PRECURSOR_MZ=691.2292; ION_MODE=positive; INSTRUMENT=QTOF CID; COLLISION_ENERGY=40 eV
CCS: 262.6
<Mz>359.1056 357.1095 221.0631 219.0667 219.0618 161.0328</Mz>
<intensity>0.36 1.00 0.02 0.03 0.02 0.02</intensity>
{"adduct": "[2M+Na]+", "formula": "C16H19ClN4O2", "smiles": "Cc1cc(CNC(=O)N2CCN(c3ccccc3Cl)CC2)on1", "name": "4-(2-chlorophenyl)-N-[(3-methyl-1,2-oxazol-5-yl)methyl]piperazine-1-carboxamide"}
